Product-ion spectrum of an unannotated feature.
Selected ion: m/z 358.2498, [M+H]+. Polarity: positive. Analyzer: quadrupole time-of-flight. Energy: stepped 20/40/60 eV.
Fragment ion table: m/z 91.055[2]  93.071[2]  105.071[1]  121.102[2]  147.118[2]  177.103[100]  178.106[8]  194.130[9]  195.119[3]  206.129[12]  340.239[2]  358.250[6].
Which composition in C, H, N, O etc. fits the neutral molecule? C21H31N3O2
Putative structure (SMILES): O=C(c1cc(C2CCCCC2)n[nH]1)N1CC2(CCC2)C1C1CCOCC1
